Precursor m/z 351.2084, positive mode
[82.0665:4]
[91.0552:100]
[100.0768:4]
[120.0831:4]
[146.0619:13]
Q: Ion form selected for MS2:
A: [M+H]+
Q: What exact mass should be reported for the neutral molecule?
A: 350.2006
Q: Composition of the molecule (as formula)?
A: C19H27FN2O3
Q: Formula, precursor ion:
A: C19H28FN2O3+
Q: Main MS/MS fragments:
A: 146.0619 C6H9FNO2+, 120.0831 C5H11FNO+, 100.0768 C5H10NO+, 91.0552 C4H8FO+, 82.0665 C5H8N+
Q: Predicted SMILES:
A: CC1(C)C(NC(=O)N2CCC(F)(CO)C2)CC1OCc1ccccc1
Q: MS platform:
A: Bruker timsTOF Pro 2
Q: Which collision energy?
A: 40 eV
Q: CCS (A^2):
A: 192.4
